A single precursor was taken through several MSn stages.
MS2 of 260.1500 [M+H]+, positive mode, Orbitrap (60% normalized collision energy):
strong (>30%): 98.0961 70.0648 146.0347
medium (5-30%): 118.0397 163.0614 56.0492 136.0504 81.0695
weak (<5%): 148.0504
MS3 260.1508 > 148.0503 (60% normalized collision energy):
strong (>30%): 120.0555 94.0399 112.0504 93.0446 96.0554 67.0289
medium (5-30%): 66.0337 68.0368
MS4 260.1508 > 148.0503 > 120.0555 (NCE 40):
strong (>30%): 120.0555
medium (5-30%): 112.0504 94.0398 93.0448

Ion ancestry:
C13H18N5O+ -(C6H12N2)-> C7H6N3O+ -(CO)-> C6H6N3+
- Top-ranked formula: C13H17N5O
- Inferred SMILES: CC1NCCCC1NC(=O)c1cnc2nccn2c1
